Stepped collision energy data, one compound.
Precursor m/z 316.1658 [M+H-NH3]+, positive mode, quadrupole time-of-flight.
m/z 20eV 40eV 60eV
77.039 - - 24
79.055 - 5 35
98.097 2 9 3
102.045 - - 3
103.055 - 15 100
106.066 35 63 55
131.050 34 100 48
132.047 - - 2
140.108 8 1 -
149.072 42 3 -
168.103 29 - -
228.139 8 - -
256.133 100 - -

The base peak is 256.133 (C16H18NO2+) when the collision energy is low and 103.055 (C8H7+) when it is high.
1. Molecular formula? C17H24N4O3
2. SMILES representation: NC(=O)CN(C(=O)CC(NC(N)=O)c1ccccc1)C1CCCC1
